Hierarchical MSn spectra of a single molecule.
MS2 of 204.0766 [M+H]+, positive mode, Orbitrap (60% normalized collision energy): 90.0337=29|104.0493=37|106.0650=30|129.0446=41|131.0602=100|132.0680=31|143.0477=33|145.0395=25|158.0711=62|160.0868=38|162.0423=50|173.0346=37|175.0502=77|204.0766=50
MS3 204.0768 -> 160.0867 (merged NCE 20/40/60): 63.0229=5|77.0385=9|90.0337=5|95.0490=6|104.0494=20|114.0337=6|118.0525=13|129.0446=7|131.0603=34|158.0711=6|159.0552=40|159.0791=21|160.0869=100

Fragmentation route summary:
C10H10N3O2+ -(CO2)-> C9H10N3+
{"formula": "C10H9N3O2", "smiles": "CNc1ncnc2cc(C(=O)O)ccc12"}
